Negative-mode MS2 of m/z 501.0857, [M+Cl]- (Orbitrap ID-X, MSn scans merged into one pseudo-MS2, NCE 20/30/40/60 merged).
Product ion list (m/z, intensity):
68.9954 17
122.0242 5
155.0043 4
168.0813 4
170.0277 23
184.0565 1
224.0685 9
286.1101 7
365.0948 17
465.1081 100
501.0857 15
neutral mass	466.1174
precursor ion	C22H21ClF3N2O4S-
fragments	465.1081 C22H20F3N2O4S-; 170.0277 C7H8NO2S-; 68.9954 CF3-
neutral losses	ClH (hydrogen chloride) to 465.1081
formula	C22H21F3N2O4S
rdbe	12
class	Anilides
groups	amide; sulfone; alcohol; benzene ring; trifluoromethyl
smiles	Cc1c(C(=O)Nc2ccc(S(C)(=O)=O)cc2)cn(CCO)c1-c1ccccc1C(F)(F)F
name	Esaxerenone
